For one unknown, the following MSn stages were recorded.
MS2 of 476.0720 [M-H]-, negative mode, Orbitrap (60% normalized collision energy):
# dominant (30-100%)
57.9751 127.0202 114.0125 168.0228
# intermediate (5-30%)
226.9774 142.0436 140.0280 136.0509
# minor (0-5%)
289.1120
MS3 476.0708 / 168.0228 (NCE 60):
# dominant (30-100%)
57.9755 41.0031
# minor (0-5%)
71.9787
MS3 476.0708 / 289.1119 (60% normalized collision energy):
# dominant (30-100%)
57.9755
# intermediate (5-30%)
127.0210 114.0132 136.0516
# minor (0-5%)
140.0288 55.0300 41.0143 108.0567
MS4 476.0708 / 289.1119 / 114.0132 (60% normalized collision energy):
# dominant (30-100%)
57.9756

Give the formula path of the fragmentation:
C21H20Cl2N5O2S-, minus C13H13ClN4OS gives C8H7ClNO-
Elemental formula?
C21H21Cl2N5O2S
Suggested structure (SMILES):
CC(NC(=O)CSc1nnc(CC(=O)Nc2ccc(Cl)c(Cl)c2)n1C)c1ccccc1
